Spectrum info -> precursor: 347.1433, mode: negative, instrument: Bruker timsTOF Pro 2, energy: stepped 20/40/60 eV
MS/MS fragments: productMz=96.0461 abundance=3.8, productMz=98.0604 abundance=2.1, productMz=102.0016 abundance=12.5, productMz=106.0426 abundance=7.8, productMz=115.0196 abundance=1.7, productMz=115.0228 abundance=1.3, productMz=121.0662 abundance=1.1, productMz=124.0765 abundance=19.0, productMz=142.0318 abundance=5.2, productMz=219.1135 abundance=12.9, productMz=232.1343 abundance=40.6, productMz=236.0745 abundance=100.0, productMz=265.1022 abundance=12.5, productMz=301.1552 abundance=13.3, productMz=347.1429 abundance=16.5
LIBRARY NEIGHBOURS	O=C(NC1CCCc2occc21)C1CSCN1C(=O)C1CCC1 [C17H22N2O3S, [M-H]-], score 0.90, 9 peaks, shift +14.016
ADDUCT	[M-H]-
NEUTRAL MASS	348.1508
FORMULA	C18H24N2O3S
PRECURSOR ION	C18H23N2O3S-
RDBE	8
SMILES	S1CC(C(=O)NCCc2ccc(OC)cc2)N(C(=O)C2CCC2)C1
